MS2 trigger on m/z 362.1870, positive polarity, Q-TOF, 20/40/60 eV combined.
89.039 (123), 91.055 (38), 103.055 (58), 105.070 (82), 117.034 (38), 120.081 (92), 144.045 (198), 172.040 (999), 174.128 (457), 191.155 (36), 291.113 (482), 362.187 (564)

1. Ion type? [M+H]+
2. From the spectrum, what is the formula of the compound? C22H23N3O2
3. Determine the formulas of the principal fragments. 291.113 C18H15N2O2+; 174.128 C12H16N+; 172.040 C10H6NO2+
4. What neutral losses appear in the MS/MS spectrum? C4H9N (pyrrolidine) to 291.113
5. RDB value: 13
6. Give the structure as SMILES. O=C(NC(CN1CCCC1)c1ccccc1)c1c[nH]c(=O)c2ccccc12
